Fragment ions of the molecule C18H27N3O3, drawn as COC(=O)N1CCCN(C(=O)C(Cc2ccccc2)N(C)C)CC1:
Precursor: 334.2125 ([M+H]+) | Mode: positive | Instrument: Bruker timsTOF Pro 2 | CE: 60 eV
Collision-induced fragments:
148.1124(100.0) "C10H14N+", 133.0889(99.3) "C9H11N+", 105.0700(25.3) "C8H9+", 132.0810(21.3) "C9H10N+", 91.0545(18.4) "C7H7+", 104.0623(6.7) "C8H8+", 146.0969(4.6) "C10H12N+", 103.0546(4.4) "C8H7+", 118.0651(4.1) "C8H8N+", 79.0545(3.6) "C6H7+", 77.0387(2.8) "C6H5+", 144.0813(2.8) "C10H10N+", 131.0727(2.7) "C9H9N+", 147.1036(2.7), 130.0651(2.3) "C9H8N+"
CCS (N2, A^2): 171.3
